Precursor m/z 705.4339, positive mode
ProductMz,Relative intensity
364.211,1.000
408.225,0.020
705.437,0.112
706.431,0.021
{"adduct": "[2M+Na]+", "neutral_mass": "341.2216", "formula": "C19H27N5O", "fragments": "364.211 C19H27N5NaO+", "instrument": "Bruker timsTOF Pro 2", "collision_energy": "20 eV", "ccs": "272.6"}
